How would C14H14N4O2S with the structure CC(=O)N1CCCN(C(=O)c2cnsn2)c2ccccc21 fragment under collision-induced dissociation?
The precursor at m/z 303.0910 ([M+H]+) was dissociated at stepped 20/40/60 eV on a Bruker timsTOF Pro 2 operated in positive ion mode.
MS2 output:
strong (>30%): 119.0612 [C7H7N2+] 148.1004 [C9H12N2+] 261.0809 [C12H13N4OS+]
medium (5-30%): 130.0659 [C9H8N+] 132.0700 133.0762 [C8H9N2+] 147.0924 [C9H11N2+] 243.0702 [C12H11N4S+] 303.0912 [C14H15N4O2S+]
weak (<5%): 112.9810 [C3HN2OS+] 217.0547 [C10H9N4S+]
